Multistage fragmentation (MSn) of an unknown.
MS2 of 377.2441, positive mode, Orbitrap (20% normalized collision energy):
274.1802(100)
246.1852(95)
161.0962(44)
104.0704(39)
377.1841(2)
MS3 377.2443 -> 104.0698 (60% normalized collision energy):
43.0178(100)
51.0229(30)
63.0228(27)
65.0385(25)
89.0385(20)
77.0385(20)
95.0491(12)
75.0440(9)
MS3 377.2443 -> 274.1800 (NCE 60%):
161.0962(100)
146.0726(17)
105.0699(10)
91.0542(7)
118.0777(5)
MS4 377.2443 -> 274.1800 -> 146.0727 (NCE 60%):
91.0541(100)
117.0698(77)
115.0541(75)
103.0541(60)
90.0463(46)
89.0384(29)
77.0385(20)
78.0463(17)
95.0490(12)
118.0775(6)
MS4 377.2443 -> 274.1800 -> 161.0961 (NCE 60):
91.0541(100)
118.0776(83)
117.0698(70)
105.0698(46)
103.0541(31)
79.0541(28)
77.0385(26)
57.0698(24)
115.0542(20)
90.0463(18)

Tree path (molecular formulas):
C21H33N2O4+ -(C17H23NO2)-> C4H10NO2+
C21H33N2O4+ -(C4H9NO2)-> C17H24NO2+ -(C7H14NO)-> C10H10O+
C21H33N2O4+ -(C4H9NO2)-> C17H24NO2+ -(C6H11NO)-> C11H13O+
Ion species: [M+H]+
Top-ranked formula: C21H32N2O4
Connectivity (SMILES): c1(C(C)(C)C)ccc(C(=O)NC(CC(C)C)C(=O)NCCC(=O)OC)cc1
